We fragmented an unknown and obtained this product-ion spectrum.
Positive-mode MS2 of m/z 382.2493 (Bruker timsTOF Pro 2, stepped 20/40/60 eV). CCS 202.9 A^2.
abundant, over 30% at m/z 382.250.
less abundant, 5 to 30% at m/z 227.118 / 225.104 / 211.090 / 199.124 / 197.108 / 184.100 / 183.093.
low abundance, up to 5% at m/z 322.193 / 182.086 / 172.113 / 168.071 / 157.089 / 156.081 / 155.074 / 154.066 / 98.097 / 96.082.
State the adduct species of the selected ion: [M+H]+. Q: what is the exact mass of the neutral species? 381.2416. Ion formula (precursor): C23H32N3O2+. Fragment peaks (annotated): 227.118 C14H15N2O+; 197.108 C13H13N2+; 183.093 C12H11N2+. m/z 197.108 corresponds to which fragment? C13H13N2+. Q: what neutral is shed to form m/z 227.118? C9H17NO. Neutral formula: C23H31N3O2. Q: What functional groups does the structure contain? amide; aniline nitrogen; benzene ring; pyridine. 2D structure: CCCOC1CCCN(C(=O)c2cncc(-c3ccc(N(C)C)cc3)c2)CC1.
